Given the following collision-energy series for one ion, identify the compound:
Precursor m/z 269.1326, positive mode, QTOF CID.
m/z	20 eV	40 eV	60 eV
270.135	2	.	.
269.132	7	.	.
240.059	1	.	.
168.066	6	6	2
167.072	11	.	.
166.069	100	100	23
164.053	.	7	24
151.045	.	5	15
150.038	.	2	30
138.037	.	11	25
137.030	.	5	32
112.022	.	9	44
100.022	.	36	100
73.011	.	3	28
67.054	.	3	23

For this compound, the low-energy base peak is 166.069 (C9H12NS+) and the high-energy base peak is 100.022 (C4H6NS+).
Question: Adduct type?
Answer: [M+H]+
Question: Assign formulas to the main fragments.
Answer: 166.069 C9H12NS+, 164.053 C9H10NS+, 151.045 C8H9NS+, 150.038 C8H8NS+, 138.037 C7H8NS+, 137.030 C7H7NS+, 112.022 C5H6NS+, 100.022 C4H6NS+
Question: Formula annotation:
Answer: C13H20N2O2S
Question: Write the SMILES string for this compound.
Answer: O(CC)CC(=O)NC1(c2nc(C)cs2)CCCC1
